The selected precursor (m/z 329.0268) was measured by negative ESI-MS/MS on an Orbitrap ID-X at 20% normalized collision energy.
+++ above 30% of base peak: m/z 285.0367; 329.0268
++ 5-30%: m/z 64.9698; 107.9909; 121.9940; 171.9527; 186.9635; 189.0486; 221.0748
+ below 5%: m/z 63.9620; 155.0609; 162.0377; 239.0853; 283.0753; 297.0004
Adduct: [M-H]-
Formula: C12H14N2O5S2
Smiles: COC1(C(=O)O)CCN(S(=O)(=O)c2ccc(C#N)s2)CC1
